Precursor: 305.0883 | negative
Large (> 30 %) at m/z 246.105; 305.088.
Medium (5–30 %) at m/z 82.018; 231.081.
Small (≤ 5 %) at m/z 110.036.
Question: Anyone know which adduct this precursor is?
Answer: [M-H]-
Question: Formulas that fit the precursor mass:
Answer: C14H15FN4OS (+1.7 ppm), C9H19FO10 (-2.1 ppm), C13H20ClFN2OS (-4.3 ppm), C9H21F2N2O3PS (-7.4 ppm); 52 CHNOPSFCl formulas within 10 ppm
Question: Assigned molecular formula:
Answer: C14H15FN4OS
Question: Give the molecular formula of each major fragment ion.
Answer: 82.018 C3H2N2O-
Question: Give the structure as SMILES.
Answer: CC1c2ccc(F)cc2CCN1CC(=O)Nc1nncs1
Question: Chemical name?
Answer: 2-(6-fluoro-1-methyl-1,2,3,4-tetrahydroisoquinolin-2-yl)-N-(1,3,4-thiadiazol-2-yl)acetamide
Question: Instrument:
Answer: Bruker timsTOF Pro 2
Question: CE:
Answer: stepped 20/40/60 eV
Question: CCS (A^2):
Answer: 171.6
